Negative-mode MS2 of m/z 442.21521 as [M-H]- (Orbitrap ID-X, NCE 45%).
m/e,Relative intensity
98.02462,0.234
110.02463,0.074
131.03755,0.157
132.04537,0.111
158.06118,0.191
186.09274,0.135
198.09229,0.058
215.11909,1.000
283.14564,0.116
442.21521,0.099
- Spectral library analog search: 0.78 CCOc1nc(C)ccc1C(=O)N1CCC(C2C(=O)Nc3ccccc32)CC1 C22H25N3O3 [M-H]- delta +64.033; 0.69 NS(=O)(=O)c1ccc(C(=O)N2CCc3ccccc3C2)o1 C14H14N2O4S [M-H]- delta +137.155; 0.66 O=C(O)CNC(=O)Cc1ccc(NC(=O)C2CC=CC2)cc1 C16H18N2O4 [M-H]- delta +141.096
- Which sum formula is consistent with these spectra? C27H29N3O3
- Structure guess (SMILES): O=C1Nc2ccccc2C1C1CCN(C(=O)C2CC(=O)N(c3ccc4c(c3)CCC4)C2)CC1
